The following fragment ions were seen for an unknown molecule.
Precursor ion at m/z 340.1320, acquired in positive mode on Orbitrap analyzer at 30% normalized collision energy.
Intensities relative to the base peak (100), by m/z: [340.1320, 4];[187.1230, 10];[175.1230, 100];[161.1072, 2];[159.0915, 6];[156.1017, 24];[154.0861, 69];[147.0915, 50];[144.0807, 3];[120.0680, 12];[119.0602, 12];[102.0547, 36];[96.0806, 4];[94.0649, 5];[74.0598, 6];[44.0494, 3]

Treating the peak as [M+H]+ leaves a neutral of 340.1320 - 1.0073 = 339.1247 Da.
Candidates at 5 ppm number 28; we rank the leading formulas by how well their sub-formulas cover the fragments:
C9H22N7O3PS +1.4 ppm, 100%
C15H21N3O4S -1.6 ppm, 100%
C13H15F2N7O2 -2.4 ppm, 100%
C15H18FN3O5 +4.9 ppm, 100%
While C15H21N3O4S and C13H15F2N7O2 explain an equal share of the peaks, the assignment goes to C15H21N3O4S (-1.6 ppm, RDBE 7).
MS2 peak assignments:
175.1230 C11H15N2+, loss of C4H7NO4S
156.1017 C8H14NO2+, loss of C7H8N2O2S
154.0861 C8H12NO2+, loss of C7H10N2O2S
147.0915 C9H11N2+, loss of C6H11NO4S
102.0547 C4H8NO2+, loss of C11H14N2O2S
Here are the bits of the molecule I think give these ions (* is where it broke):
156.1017 *C1CCN(CC(=O)OC)CC1
154.0861 *C1CCN(CC(=O)OC)CC1
So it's COC(=O)CN1CCC(N2c3ccccc3N(C)S2(=O)=O)CC1, which fits C15H21N3O4S.
